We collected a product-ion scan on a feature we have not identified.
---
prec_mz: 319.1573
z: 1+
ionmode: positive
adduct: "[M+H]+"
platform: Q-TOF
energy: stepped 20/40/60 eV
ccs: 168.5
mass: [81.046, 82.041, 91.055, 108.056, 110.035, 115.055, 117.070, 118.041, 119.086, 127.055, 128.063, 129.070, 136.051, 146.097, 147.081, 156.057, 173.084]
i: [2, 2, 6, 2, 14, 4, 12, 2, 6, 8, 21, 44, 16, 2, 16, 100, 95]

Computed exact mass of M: 318.1492. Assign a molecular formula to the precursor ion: C16H20FN4O2+. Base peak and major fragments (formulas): 173.084 C6H10FN4O+; 156.057 C6H7FN3O+; 129.070 C10H9+. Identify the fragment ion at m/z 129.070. C10H9+. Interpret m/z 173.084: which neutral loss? C10H10O. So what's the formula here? C16H19FN4O2. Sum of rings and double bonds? 9. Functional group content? alcohol, urea, benzene ring, pyrazole. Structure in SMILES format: C(F)Cn1ccc(NC(=O)NC2c3ccccc3CCC2O)n1.
